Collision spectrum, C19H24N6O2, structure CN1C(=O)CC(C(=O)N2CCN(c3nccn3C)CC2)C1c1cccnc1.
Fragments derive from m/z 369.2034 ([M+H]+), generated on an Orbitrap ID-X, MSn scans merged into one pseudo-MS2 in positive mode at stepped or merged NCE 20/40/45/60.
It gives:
strong (>30%): 118.0650 [C8H8N+] 121.0760 [C7H9N2+] 167.1292 [C8H15N4+] 221.1398 [C11H17N4O+] 369.2030 [C19H25N6O2+]
medium (5-30%): 42.0339 [C2H4N+] 55.0178 [C3H3O+] 70.0651 [C4H8N+] 98.0712 [C4H8N3+] 124.0869 [C6H10N3+] 193.1085 [C9H13N4O+] 249.1346 [C12H17N4O2+]
